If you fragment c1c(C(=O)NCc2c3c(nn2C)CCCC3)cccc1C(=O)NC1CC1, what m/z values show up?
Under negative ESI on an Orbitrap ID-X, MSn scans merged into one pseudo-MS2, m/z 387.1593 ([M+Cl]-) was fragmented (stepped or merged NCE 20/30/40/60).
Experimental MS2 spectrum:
m/z = 41.9984; i = 3; ion = CNO- | m/z = 43.0186; i = 4; ion = C2H3O- | m/z = 44.9981; i = 5 | m/z = 120.0456; i = 2; ion = C7H6NO- | m/z = 135.0928; i = 2; ion = C8H11N2- | m/z = 160.0768; i = 3; ion = C10H10NO- | m/z = 173.0357; i = 3; ion = C9H5N2O2- | m/z = 351.1822; i = 23; ion = C20H23N4O2- | m/z = 387.1594; i = 100.
